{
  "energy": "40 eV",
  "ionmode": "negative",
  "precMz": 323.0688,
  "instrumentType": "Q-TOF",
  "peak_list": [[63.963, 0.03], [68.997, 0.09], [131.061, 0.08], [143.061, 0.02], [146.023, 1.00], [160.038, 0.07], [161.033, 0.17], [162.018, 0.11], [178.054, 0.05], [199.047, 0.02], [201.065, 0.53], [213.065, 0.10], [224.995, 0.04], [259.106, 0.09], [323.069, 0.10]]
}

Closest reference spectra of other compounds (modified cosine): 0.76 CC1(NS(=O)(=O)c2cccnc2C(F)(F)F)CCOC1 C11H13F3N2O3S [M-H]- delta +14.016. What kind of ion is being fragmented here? [M-H]-. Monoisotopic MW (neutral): 324.0755. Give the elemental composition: C12H15F3N2O3S. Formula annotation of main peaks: 224.995 C6H4F3N2O2S-, 178.054 C6H12NO3S-, 146.023 C6H3F3N-, 68.997 CF3-. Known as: N-(4-methyloxan-4-yl)-2-(trifluoromethyl)pyridine-3-sulfonamide. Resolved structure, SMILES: CC1(NS(=O)(=O)c2cccnc2C(F)(F)F)CCOCC1.
